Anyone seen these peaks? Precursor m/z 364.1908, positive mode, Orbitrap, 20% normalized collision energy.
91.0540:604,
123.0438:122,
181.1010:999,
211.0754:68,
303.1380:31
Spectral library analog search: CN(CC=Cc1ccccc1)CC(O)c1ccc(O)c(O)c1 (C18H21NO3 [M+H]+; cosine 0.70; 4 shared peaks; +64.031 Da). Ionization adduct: [M+H]+. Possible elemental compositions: C23H25NO3 (+0.2 ppm), C13H23F2N7O3 (+1.3 ppm), C16H31ClN3O2P (-2.0 ppm); 23 CHNOPSFCl formulas within 5 ppm. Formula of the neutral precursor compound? C23H25NO3. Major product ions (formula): 303.1380 C21H19O2+, 211.0754 C14H11O2+, 181.1010 C14H13+, 91.0540 C7H7+. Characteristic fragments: 91.0540 = benzyl/tropylium. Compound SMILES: OCCNCc1ccc(OCc2ccccc2)c(OCc2ccccc2)c1.
